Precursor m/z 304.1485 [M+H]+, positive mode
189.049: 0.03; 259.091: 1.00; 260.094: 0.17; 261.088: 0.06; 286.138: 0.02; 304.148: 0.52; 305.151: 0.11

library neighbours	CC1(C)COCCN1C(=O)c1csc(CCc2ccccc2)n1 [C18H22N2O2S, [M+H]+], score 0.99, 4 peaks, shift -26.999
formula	C16H21N3OS
fragments	259.091 C14H15N2OS+
groups	amide; thioether; benzene ring; imidazole
smiles	CCNC(=O)CSc1nccn1-c1ccc(C(C)C)cc1
instrument	Bruker timsTOF Pro 2
collision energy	20 eV
ccs	177.3
